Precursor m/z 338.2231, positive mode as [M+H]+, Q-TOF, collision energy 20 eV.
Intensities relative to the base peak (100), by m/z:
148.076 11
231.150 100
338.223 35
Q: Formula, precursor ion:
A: C21H28N3O+
Q: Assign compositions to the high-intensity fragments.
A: 231.150 C14H19N2O+, 148.076 C9H10NO+
Q: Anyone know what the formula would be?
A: C21H27N3O
Q: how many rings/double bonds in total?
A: 10
Q: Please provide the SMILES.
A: CNC(=O)c1ccc(CN2CCC(Nc3cccc(C)c3)CC2)cc1
